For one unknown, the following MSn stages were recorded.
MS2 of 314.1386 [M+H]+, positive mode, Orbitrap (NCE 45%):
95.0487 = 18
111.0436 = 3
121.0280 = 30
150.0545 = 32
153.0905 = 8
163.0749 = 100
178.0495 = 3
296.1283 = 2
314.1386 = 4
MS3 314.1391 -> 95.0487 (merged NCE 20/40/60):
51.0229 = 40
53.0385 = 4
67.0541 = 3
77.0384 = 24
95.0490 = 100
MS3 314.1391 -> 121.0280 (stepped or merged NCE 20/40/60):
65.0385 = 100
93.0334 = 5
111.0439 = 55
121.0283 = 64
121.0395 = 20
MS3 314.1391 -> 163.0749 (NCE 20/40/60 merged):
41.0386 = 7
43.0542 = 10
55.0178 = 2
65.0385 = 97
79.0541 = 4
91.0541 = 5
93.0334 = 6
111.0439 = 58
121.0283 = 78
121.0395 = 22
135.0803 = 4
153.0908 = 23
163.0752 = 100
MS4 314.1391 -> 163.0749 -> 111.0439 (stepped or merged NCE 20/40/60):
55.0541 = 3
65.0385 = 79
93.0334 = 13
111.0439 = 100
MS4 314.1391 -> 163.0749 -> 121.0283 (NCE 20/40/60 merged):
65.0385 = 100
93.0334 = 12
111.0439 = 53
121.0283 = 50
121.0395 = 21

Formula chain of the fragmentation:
C18H20NO4+ -(C12H13NO3)-> C6H7O+
C18H20NO4+ -(C11H15NO2)-> C7H5O2+
C18H20NO4+ -(C8H9NO2)-> C10H11O2+ -(C4H4)-> C6H7O2+
C18H20NO4+ -(C8H9NO2)-> C10H11O2+ -(C3H6)-> C7H5O2+
From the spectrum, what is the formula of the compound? C18H19NO4. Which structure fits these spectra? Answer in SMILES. c1ccc(C(=O)Nc2ccc3c(c2)OCCO3)cc1OCCC.
